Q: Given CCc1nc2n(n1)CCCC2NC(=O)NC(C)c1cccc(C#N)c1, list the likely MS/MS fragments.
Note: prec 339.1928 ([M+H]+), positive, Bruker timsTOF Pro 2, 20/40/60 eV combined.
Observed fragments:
mz,intensity
68.0497,70
83.0604,46
103.0546,42
130.0660,58
150.1033,999
167.1299,558
193.1087,44
339.1934,216
Ion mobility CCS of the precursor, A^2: 181.6
